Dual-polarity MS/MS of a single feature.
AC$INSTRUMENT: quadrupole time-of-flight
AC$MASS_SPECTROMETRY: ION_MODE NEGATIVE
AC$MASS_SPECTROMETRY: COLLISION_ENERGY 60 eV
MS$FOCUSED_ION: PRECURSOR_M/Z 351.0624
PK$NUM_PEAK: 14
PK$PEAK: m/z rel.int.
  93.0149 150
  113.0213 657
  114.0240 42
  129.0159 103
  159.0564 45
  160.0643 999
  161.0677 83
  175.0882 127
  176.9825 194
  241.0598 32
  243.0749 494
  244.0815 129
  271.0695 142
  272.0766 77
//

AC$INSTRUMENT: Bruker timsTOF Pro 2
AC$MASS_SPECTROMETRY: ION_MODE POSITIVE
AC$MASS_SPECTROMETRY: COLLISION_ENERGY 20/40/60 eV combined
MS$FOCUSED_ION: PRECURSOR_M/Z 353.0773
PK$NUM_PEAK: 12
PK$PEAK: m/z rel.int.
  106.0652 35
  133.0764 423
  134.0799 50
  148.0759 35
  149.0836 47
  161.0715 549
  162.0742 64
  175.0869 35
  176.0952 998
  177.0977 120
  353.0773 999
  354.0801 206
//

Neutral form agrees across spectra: 352.0697 from 351.0624 as [M-H]-, 352.0700 from 353.0773 as [M+H]+.
Molecular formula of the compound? C16H14F2N2O3S. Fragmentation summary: from the [M-H]- precursor, 176.9825 C6H3F2O2S-, 175.0882 C10H11N2O-, 160.0643 C9H8N2O-, 113.0213 C6H3F2-, 93.0149 C6H2F-. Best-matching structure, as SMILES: CN1C(=O)CCc2cc(NS(=O)(=O)c3cc(F)cc(F)c3)ccc21.
